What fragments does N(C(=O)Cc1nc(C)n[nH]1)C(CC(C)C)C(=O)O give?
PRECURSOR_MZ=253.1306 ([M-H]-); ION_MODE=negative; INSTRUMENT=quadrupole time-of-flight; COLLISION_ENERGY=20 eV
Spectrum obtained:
96.057: 13 | 122.036: 43 | 130.087: 100 | 191.130: 5 | 192.113: 3 | 209.141: 8 | 235.121: 4 | 253.131: 37
